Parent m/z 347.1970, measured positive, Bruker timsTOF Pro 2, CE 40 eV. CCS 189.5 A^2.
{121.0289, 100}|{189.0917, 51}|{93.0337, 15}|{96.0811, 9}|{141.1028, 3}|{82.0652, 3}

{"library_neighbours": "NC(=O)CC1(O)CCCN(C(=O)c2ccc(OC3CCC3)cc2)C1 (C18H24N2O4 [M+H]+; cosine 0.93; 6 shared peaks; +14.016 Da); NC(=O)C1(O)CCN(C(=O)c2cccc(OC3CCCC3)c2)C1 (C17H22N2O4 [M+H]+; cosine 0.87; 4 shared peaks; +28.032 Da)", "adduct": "[M+H]+", "neutral_mass": "346.1893", "candidate_formulas": "C19H26N2O4 (+1.3 ppm), C16H27FN2O5 (-2.0 ppm), C12H23F5N6 (-2.1 ppm), C12H23FN8O3 (+5.8 ppm), C11H27FN4O7 (+9.7 ppm); 39 CHNOPSFCl formulas within 10 ppm", "formula": "C19H26N2O4", "precursor_ion": "C19H27N2O4+", "fragments": "189.0917 C12H13O2+; 121.0289 C7H5O2+; 93.0337 C6H5O+", "name": "2-{1-[3-(cyclopentyloxy)benzoyl]-3-hydroxypiperidin-3-yl}acetamide", "smiles": "O=C(c1cccc(OC2CCCC2)c1)N1CCCC(O)(CC(N)=O)C1"}
